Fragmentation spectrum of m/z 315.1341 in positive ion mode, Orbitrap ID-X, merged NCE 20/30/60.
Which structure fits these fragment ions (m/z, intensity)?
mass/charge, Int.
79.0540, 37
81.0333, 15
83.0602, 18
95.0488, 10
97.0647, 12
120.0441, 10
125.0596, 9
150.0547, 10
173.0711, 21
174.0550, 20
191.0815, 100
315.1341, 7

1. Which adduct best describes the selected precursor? [M+H]+
2. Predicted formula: C17H18N2O4
3. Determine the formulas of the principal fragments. 191.0815 C10H11N2O2+, 174.0550 C10H8NO2+, 173.0711 C10H9N2O+, 83.0602 C4H7N2+, 79.0540 C6H7+
4. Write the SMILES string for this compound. c1ccc2c(c1)OCC(Cc1noc(C3CC4CCC3O4)n1)O2
